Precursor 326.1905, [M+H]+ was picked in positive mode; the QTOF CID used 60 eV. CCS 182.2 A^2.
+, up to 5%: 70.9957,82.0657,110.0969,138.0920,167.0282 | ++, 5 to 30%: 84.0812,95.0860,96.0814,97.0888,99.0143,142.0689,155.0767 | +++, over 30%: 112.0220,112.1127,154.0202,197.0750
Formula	C16H27N3O2S
Smiles	CC(C)Cc1ncc(CNC(=O)N2CCCC2C(C)(C)O)s1
